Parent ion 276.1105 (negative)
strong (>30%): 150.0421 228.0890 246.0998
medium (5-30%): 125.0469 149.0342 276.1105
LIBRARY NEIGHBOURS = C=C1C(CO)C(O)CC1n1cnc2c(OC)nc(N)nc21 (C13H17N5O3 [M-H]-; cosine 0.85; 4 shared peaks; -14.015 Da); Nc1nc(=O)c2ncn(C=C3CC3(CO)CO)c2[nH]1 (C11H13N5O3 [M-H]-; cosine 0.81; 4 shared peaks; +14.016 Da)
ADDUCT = [M-H]-
FORMULA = C12H15N5O3
SMILES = C=C1C(CO)C(O)CC1n1cnc2c(=O)nc(N)[nH]c21
NAME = Entecavir
INSTRUMENT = Orbitrap ID-X
COLLISION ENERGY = NCE 30%
